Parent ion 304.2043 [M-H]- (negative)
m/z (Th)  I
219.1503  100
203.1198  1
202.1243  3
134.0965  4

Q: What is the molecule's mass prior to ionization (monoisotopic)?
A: 305.2103
Q: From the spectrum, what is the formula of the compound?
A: C17H27N3O2
Q: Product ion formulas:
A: 219.1503 C13H19N2O-; 134.0965 C9H12N-
Q: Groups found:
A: amide; urea; benzene ring
Q: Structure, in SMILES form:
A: CCCNC(=O)NC(C)(C)C(=O)NCCCc1ccccc1
Q: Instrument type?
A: Bruker timsTOF Pro 2
Q: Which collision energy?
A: stepped 20/40 eV
Q: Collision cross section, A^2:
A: 181.5
